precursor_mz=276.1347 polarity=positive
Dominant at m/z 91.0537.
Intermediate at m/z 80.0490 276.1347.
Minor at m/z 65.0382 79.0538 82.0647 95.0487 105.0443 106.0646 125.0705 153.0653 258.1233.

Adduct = [M+H]+
Formula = C14H17N3O3
Neutral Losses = H2O (water) to 258.1233
Smiles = NC(=O)C1CCC2CN1C(=O)N2OCc1ccccc1
Instrument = Orbitrap ID-X
Collision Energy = merged NCE 15/20/60
